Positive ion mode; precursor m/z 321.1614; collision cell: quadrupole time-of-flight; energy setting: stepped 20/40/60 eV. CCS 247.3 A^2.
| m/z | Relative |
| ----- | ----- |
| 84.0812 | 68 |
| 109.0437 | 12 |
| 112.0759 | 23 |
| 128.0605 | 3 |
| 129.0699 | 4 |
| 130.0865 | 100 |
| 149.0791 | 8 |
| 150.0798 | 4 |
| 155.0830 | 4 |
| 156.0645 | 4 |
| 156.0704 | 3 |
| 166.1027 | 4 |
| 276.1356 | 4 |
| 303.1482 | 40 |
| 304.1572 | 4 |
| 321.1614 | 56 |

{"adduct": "[M+H]+", "formula": "C17H21FN2O3", "diagnostic_ions": "109.0437 = fluorobenzyl, 84.0812 = tetrahydropyridinium (piperidine type)", "groups": "carboxylic acid; urea; benzene ring; piperidine; aryl fluoride", "smiles": "O=C(O)C1CCCN(C(=O)NC2CC(c3cccc(F)c3)C2)C1", "name": "(3S)-1-{[(1r,3r)-3-(3-fluorophenyl)cyclobutyl]carbamoyl}piperidine-3-carboxylic acid"}
